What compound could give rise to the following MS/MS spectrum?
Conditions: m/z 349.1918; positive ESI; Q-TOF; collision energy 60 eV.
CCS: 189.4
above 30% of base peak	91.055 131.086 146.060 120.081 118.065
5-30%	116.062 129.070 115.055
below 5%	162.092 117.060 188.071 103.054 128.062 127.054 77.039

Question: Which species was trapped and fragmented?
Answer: [M+H]+
Question: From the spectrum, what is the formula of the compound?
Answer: C22H24N2O2
Question: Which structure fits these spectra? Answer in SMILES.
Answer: CC(=O)N1CCc2cc(C(=O)N(C)C3CCCc4ccccc43)ccc21
